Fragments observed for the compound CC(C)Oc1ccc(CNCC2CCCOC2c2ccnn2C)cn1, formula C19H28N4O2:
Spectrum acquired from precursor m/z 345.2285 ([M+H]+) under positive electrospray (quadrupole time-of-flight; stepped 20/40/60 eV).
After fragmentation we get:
large (>30%): 167.119 [C9H15N2O+]; 108.045 [C6H6NO+]
medium (5-30%): 345.229 [C19H29N4O2+]; 303.182 [C16H23N4O2+]; 274.155; 196.145 [C10H18N3O+]; 150.092 [C9H12NO+]; 80.050 [C5H6N+]
small (<5%): 316.202 [C18H26N3O2+]; 189.071; 95.061 [C5H7N2+]
